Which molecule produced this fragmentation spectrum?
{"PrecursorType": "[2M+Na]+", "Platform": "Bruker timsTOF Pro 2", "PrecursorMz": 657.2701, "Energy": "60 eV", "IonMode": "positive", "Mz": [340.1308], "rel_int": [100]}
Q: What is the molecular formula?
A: C14H16FN7O
Q: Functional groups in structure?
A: pyrimidine, aryl fluoride
Q: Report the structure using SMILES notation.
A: CCc1ncnc(N(C)Cc2nnc3c(=O)n(C)ccn23)c1F
